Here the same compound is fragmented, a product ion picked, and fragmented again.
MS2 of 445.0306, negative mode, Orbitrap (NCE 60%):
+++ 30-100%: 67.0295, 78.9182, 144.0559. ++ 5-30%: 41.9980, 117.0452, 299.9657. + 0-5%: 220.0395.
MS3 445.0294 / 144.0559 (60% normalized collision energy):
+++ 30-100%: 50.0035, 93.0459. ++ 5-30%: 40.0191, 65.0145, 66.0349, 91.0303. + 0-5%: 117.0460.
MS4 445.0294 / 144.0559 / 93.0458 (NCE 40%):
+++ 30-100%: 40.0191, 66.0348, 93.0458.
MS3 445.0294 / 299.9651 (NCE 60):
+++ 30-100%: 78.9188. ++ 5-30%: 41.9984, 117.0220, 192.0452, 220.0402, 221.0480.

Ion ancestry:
C22H14BrN4O2-, minus C14H8BrNO2 gives C8H6N3-, minus C3HN gives C5H5N2-
C22H14BrN4O2-, minus C8H7N3 gives C14H7BrNO2-
1. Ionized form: [M-H]-
2. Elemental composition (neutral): C22H15BrN4O2
3. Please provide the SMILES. c1cc(C(=O)Nc2ccc(C(=O)c3ccc(Br)cc3)cc2)cnc1-n1cccn1
4. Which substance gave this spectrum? N-[4-(4-bromobenzoyl)phenyl]-6-(1H-pyrazol-1-yl)nicotinamide
